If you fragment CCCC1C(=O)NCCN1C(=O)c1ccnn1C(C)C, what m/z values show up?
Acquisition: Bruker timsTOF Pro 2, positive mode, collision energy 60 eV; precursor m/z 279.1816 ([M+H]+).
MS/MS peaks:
# 5-30%
138.067
# 30-100%
94.041 95.025
CCS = 165.9
